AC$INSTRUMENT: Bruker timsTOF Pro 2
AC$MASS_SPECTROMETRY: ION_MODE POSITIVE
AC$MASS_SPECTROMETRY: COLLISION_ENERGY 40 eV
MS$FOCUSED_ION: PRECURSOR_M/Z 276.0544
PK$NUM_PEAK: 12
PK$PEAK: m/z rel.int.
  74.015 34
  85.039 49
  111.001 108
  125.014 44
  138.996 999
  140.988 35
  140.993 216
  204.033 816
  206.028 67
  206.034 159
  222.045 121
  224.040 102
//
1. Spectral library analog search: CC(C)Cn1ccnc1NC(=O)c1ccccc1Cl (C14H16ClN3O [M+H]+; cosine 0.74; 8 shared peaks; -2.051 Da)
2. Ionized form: [M+H-NH3]+
3. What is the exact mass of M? 292.0727
4. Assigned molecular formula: C13H13ClN4O2
5. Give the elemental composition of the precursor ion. C13H11ClN3O2+
6. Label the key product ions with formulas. 222.045 C10H9ClN3O+, 204.033 C10H7ClN3+, 138.996 C7H4ClO+
7. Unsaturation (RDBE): 9
8. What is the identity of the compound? N-[1-(2-carbamoylethyl)-1H-pyrazol-3-yl]-3-chlorobenzamide
9. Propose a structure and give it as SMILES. NC(=O)CCn1ccc(NC(=O)c2cccc(Cl)c2)n1
